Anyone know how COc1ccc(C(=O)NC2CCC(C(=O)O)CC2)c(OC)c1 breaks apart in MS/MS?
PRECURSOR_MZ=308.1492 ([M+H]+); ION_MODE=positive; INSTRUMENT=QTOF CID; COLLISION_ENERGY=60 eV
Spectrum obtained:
- Big peaks, 30-100%: 107.013 122.037 [C7H6O2+] 165.055 [C9H9O3+]
- Mid-size peaks, 5-30%: 77.040 [C6H5+] 79.019 [C5H3O+] 79.055 [C6H7+] 81.071 [C6H9+] 92.027 [C6H4O+] 107.051 [C7H7O+] 109.066 [C7H9O+] 135.045 [C8H7O2+] 150.032
Collision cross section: 172.3
